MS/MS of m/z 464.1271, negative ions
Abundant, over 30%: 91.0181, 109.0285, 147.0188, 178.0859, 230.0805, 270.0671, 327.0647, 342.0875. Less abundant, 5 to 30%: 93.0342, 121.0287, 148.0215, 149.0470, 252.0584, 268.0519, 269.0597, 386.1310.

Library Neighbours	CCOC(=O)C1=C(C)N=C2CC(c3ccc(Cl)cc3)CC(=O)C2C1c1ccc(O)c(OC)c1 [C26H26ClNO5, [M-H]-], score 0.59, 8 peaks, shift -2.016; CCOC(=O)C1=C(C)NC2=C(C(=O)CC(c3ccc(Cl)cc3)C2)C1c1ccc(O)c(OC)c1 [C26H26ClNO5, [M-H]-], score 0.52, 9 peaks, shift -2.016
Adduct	[M-H]-
Formula	C26H24ClNO5
Fragments	269.0597 C19H9O2-, 252.0584 C16H11ClN-, 93.0342 C6H5O-
Groups	ester, ketone, benzene ring, aryl chloride
Smiles	c1cc2c(cc1C1C(C(=O)OCC)=C(C)NC3=C1C(=O)CC(c1ccc(Cl)cc1)C3)OCO2
Name	ethyl 4-(1,3-benzodioxol-5-yl)-7-(4-chlorophenyl)-2-methyl-5-oxo-1,4,5,6,7,8-hexahydro-3-quinolinecarboxylate
Instrument	Orbitrap ID-X
Collision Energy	45% (normalized)
